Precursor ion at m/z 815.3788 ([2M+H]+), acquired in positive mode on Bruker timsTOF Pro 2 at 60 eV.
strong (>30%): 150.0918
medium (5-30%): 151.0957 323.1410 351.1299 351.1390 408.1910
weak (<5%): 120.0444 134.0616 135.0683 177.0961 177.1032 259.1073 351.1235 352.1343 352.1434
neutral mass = 407.1845
formula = C23H25N3O4
smiles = c1(OC)ccc(C)cc1N1CC(C(=O)Nc2cccc(C(=O)NC3CC3)c2)CC1=O
